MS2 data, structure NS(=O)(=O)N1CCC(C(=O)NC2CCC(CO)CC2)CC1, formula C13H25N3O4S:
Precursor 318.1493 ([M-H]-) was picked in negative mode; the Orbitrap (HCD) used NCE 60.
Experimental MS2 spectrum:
```text
41.9981	11 "CNO-"
63.9620	2 "O2S-"
77.9651	100 "NO2S-"
78.9729	3 "HNO2S-"
79.9807	2 "H2NO2S-"
94.9916	9 "H3N2O2S-"
110.0608	2 "C6H8NO-"
125.0717	4 "C6H9N2O-"
127.0874	88 "C6H11N2O-"
153.1031	8 "C8H13N2O-"
219.1504	5 "C13H19N2O-"
221.1661	33 "C13H21N2O-"
237.1611	4 "C13H21N2O2-"
239.1768	14 "C13H23N2O2-"
```
